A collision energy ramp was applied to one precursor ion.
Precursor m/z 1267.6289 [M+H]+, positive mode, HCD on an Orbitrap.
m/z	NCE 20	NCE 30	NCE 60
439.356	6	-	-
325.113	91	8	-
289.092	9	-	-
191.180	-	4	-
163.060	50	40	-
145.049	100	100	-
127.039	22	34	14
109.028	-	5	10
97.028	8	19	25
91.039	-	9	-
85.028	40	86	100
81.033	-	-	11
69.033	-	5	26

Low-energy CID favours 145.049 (C6H9O4+), whereas high-energy CID favours 85.028 (C4H5O2+).
{"formula": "C60H98O28", "class": "Lipids and lipid-like molecules / Prenol lipids", "np_class": "Terpenoids; Triterpenoids; Oleanane triterpenoids", "smiles": "CC1(C)CCC2(C(=O)OC3OC(CO)C(O)C(O)C3O)CCC3(C)C(=CCC4C5(C)CCC(OC6OC(CO)C(O)C(OC7OC(CO)C(O)C(OC8OC(CO)C(O)C(O)C8O)C7O)C6OC6OC(CO)C(O)C(O)C6O)C(C)(C)C5CCC43C)C2C1", "name": "Congmunoside X"}
